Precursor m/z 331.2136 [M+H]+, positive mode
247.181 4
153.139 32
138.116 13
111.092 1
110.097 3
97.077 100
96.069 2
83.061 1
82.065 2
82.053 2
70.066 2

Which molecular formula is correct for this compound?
C18H26N4O2
Q: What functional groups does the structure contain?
tertiary amine; benzene ring; piperazine
Structure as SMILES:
Cc1noc(C2CN(CC(C)(C)Oc3ccccc3)CCN2C)n1
MS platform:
Bruker timsTOF Pro 2
Collision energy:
40 eV
Collision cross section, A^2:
175.3
